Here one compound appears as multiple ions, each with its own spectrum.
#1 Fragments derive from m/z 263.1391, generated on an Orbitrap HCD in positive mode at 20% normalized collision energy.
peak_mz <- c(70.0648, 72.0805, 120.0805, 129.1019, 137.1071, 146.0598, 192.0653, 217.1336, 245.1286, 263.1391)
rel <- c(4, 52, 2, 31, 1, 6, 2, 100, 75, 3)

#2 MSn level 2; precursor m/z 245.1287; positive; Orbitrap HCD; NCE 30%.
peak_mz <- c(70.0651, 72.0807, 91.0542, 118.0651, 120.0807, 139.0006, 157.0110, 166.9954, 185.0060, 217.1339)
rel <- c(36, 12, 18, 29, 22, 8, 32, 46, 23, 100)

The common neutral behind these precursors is 262.1318 from 263.1391 as [M+H]+; 262.1320 from 245.1287 as [M+H-H2O]+.
Formula: C14H18N2O3
Fragments: from the [M+H]+ precursor, 245.1286 C14H17N2O2+, 217.1336 C13H17N2O+, 146.0598 C9H8NO+, 129.1019 C6H13N2O+, 72.0805 C4H10N+
Smiles: O=C(NCC(=O)N1CCCC1)C(O)c1ccccc1
